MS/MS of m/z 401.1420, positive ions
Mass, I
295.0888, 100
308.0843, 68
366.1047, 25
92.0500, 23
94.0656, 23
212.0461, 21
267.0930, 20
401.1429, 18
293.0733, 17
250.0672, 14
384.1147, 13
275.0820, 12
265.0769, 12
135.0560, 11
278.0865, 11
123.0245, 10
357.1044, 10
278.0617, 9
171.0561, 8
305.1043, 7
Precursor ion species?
[M+H]+
Formula:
C23H17FN4O2
Identify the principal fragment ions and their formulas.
366.1047 C23H13FN3O+; 308.0843 C17H11FN3O2+; 295.0888 C17H12FN2O2+; 94.0656 C6H8N+; 92.0500 C6H6N+
What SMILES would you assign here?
O=C1c2[nH]nc(-c3ccccc3O)c2C(c2ccc(F)cc2)N1Cc1cccnc1
MS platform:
Bruker timsTOF Pro 2
Energy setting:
40 eV
CCS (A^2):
195.8
